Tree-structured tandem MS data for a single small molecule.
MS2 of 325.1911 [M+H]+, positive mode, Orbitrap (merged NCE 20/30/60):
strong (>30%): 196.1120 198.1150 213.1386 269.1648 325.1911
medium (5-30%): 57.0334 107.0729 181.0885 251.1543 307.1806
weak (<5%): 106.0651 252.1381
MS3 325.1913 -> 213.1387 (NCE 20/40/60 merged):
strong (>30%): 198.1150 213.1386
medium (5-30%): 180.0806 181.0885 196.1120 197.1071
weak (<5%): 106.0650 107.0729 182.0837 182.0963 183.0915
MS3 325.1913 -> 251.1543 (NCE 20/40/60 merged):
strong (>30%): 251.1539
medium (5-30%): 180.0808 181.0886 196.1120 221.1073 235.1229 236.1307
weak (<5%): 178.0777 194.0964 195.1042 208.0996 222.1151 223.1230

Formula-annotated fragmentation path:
C20H25N2O2+ -(C6H8O2)-> C14H17N2+
C20H25N2O2+ -(C3H6O2)-> C17H19N2+
- Anyone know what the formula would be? C20H24N2O2
- Elucidated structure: O=C(CC)Nc1ccc(-c2ccc(NC(=O)CC)c(C)c2)cc1C
